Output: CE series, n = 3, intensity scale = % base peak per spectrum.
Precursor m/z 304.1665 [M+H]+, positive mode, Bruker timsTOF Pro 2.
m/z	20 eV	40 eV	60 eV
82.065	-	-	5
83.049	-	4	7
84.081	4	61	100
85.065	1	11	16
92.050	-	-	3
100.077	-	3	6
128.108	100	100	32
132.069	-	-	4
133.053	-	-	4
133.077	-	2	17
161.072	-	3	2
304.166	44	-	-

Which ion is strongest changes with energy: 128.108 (C7H14NO+) at the low end, 84.081 (C5H10N+) at the high end.
{"fragments": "133.077 C8H9N2+, 128.108 C7H14NO+, 85.065 C5H9O+, 84.081 C5H10N+", "formula": "C16H21N3O3", "smiles": "N1(C(=O)CN(C)CC2CCCO2)CC(=O)Nc2ccccc21"}
